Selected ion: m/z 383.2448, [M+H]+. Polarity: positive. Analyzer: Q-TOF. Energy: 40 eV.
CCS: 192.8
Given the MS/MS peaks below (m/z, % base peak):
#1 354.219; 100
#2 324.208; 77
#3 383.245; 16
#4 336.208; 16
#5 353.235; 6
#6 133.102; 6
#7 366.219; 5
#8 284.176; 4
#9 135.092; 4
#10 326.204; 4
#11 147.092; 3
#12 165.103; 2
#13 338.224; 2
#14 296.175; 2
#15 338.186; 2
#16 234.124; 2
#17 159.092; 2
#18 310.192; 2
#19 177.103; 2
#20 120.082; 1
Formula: C22H30N4O2
Smiles: Cc1cccc(C)c1CCNC(=O)Cn1cnc2c1CCNC21CCOCC1
